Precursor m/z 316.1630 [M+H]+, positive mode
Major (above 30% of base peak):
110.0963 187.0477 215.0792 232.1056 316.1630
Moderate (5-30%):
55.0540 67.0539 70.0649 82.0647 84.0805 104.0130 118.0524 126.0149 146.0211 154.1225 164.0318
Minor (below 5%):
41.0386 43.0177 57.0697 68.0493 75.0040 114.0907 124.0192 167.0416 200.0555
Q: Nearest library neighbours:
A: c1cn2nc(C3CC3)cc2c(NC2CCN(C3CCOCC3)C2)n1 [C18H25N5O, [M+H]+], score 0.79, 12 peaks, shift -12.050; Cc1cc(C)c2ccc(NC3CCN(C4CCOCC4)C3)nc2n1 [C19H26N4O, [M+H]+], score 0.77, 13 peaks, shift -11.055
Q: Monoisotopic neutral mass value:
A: 315.1558
Q: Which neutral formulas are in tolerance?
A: C15H20F3N3O (-0.4 ppm), C13H25N5S2 (+1.9 ppm), C12H21F4N3O2 (-4.0 ppm); 16 CHNOPSFCl formulas within 5 ppm
Q: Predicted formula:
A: C15H20F3N3O
Q: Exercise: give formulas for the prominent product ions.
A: 232.1056 C10H13F3N3+, 215.0792 C10H10F3N2+, 187.0477 C8H6F3N2+
Q: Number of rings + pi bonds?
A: 6
Q: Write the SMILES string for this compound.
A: FC(F)(F)c1ccnc(NC2CCN(C3CCOCC3)C2)c1
Q: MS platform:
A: Orbitrap ID-X, MSn scans merged into one pseudo-MS2
Q: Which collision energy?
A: NCE 20/40/45/60 merged
